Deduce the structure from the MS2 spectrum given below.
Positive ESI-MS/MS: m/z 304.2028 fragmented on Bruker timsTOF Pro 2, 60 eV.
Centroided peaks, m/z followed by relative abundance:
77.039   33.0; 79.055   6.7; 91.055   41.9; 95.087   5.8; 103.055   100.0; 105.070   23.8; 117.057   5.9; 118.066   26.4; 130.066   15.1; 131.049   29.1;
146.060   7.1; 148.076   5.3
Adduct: [M+H]+
Neutral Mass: 303.1947
Diagnostic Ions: 91.055 = benzyl/tropylium, 77.039 = phenyl
Formula: C17H25N3O2
Rdbe: 7
Name: 3-(2-{[(2-cyclopentylethyl)carbamoyl]amino}ethyl)benzamide
Smiles: NC(=O)c1cccc(CCNC(=O)NCCC2CCCC2)c1
